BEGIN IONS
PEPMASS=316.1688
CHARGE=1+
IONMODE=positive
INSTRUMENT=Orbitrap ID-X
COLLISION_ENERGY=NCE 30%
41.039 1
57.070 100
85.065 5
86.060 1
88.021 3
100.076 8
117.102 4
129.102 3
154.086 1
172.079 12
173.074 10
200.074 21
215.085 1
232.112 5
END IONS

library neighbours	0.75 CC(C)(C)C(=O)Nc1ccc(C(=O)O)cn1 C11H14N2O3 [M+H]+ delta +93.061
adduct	[M+H]+
candidate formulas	C14H25N3O3S (-0.4 ppm), C9H26ClN7OS (+2.3 ppm), C14H23ClFN5 (-3.4 ppm); 16 CHNOPSFCl formulas within 5 ppm
formula	C14H25N3O3S
smiles	CC(=O)NCCCNC(=O)C1CSCN1C(=O)C(C)(C)C
